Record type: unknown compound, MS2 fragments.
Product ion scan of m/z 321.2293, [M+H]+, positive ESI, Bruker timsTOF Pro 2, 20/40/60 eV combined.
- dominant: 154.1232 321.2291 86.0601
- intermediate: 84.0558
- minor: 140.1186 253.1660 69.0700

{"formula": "C17H28N4O2", "smiles": "CC(C)(C)n1cc(NC(=O)C2COCCN2C2CCCC2)cn1"}
